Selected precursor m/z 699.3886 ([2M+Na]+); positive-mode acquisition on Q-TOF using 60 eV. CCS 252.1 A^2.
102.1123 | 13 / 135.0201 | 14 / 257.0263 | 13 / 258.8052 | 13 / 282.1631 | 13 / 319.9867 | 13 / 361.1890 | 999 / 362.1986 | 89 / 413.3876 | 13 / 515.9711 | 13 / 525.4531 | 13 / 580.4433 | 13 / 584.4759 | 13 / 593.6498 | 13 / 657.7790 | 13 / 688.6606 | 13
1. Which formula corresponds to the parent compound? C21H26N2O2
2. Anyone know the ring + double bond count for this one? 10
3. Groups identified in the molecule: amide; alcohol; tertiary amine; benzene ring; pyrrolidine
4. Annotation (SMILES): C(=O)(Cc1cccc2ccccc12)NC1CCCC1N1CCC(O)C1
